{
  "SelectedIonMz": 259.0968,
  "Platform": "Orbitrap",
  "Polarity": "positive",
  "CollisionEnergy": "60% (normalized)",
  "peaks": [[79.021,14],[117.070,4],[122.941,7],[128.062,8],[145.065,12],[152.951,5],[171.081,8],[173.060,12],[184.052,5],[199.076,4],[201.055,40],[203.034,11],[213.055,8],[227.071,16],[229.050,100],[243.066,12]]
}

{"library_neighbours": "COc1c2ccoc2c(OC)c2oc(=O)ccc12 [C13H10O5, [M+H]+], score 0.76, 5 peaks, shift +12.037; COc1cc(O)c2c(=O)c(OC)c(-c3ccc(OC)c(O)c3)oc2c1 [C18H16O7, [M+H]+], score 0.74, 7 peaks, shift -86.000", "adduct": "[M+H]+", "neutral_mass": "258.0892", "candidate_formulas": "C15H14O4 (+1.2 ppm), C8H20ClN2O3P (-1.9 ppm), C12H15FO5 (-3.2 ppm); 13 CHNOPSFCl formulas within 5 ppm", "formula": "C15H14O4", "fragments": "229.050 C13H9O4+; 227.071 C14H11O3+; 201.055 C12H9O3+", "class": "Phenylpropanoids and polyketides > Coumarins and derivatives > Pyranocoumarins", "smiles": "O(C)c1c2c(cc3oc(=O)ccc13)OC(C)(C)C=C2", "name": "Xanthoxyletin", "reported_from": "Clausena excavata, Citrus maxima, Pleiospermium alatum and 12 more"}
